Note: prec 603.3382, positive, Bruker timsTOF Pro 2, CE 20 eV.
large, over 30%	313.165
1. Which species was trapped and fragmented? [2M+Na]+
2. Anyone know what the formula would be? C15H22N4O2
3. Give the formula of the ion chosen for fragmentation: C30H44N8NaO4+
4. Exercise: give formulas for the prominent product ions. 313.165 C15H22N4NaO2+
